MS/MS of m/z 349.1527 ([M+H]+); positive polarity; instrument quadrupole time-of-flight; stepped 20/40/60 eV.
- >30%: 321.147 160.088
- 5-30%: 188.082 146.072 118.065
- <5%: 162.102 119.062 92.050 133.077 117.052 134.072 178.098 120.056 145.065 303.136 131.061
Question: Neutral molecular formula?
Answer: C17H16N8O
Question: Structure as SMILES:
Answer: Cc1cc(C(=O)Nc2cccc(-n3cnnn3)c2)c2c(C)nn(C)c2n1
